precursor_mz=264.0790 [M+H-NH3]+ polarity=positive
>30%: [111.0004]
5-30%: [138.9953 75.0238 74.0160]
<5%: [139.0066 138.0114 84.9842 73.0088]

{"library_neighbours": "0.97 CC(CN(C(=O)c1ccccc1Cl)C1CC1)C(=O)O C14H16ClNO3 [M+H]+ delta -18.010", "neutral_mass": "280.0979", "formula": "C14H17ClN2O2", "fragments": "138.9953 C7H4ClO+, 111.0004 C6H4Cl+, 75.0238 C6H3+, 74.0160 C6H2+", "groups": "amide; benzene ring; aryl chloride", "smiles": "C1CCC(N(CC(N)=O)C(=O)c2cccc(Cl)c2)C1", "instrument": "Bruker timsTOF Pro 2", "collision_energy": "60 eV", "ccs": "157.8"}
